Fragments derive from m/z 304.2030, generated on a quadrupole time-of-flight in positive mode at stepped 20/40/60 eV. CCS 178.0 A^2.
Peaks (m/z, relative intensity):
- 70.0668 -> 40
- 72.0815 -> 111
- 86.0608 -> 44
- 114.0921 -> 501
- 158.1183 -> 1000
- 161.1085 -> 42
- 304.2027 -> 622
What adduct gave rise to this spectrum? [M+H]+
Empirical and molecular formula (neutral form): C17H25N3O2
Which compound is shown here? 1-(5,6-dimethyl-1H-1,3-benzodiazol-1-yl)-3-(1,4-oxazepan-4-yl)propan-2-ol
Can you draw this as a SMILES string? Cc1cc2ncn(CC(O)CN3CCCOCC3)c2cc1C
